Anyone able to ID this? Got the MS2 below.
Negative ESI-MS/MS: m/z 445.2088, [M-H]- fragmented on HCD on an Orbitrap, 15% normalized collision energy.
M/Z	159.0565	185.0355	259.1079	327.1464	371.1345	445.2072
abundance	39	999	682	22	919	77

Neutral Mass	446.2165
Precursor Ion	C22H29N4O6-
Fragments	371.1345 C18H19N4O5-; 259.1079 C14H15N2O3-; 185.0355 C10H5N2O2-; 159.0565 C9H7N2O-
Formula	C22H30N4O6
Rdbe	10
Class	Phenylcarbamic acid esters
Groups	amide, carbamate, benzene ring
Smiles	C(CCCCCC(=O)NO)NC(=O)c1cc(-c2ccc(NC(=O)OC(C)(C)C)cc2)on1
